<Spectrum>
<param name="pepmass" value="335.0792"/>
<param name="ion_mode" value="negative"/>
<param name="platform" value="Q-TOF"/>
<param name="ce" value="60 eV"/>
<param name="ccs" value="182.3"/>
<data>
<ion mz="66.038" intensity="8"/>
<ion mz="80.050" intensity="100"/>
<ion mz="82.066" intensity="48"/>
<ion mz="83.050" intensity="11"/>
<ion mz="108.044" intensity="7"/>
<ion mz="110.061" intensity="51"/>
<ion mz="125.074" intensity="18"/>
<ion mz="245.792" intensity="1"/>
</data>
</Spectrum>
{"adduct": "[M-H]-", "formula": "C16H17ClN2O4", "smiles": "c1cc(Cl)ccc1C(CC(=O)O)NC(=O)c1ncoc1C(C)C"}
